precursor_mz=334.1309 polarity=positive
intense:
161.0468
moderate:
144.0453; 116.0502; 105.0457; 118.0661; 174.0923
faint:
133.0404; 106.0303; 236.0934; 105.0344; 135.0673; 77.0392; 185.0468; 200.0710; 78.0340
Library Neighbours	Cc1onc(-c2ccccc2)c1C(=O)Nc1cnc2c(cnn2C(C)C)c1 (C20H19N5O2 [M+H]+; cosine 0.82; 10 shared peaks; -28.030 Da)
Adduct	[M+H]+
Neutral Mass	333.1226
Candidate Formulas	C17H20ClN3O2 (-2.3 ppm), C18H15N5O2 (+3.1 ppm), C12H23ClF3N3S (-5.1 ppm), C9H18F3N5O5 (-7.1 ppm), C23H15N3 (-8.9 ppm); 56 CHNOPSFCl formulas within 10 ppm
Formula	C18H15N5O2
Precursor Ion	C18H16N5O2+
Fragments	161.0468 C7H5N4O+, 144.0453 C9H6NO+, 116.0502 C8H6N+
Groups	amide, benzene ring
Smiles	CCc1onc(-c2ccccc2)c1C(=O)Nc1ccc2[nH]nnc2c1
Instrument	Bruker timsTOF Pro 2
Collision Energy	40 eV
Ccs	186.4
